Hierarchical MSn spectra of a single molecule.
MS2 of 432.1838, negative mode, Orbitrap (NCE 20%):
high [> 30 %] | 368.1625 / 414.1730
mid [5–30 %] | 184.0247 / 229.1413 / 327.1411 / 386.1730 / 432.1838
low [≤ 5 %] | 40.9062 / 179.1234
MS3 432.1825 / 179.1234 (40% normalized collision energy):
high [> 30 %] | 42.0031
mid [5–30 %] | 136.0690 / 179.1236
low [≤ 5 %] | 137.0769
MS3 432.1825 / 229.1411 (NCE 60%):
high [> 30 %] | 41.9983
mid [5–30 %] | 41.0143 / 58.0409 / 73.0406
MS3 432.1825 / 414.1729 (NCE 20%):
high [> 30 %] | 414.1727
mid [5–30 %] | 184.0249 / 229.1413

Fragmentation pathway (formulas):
C15H26N7O8-, minus C7H9NO6 gives C8H17N6O2-
C15H26N7O8-, minus H2O gives C15H24N7O7-
Ion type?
[M-H]-
What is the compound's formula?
C15H27N7O8
Please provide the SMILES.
N(CCCC(N)C(=O)NCC(=O)NC(CC(=O)O)C(=O)NC(CO)C(=O)O)=C(N)N
Name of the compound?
Arg-gly-asp-ser
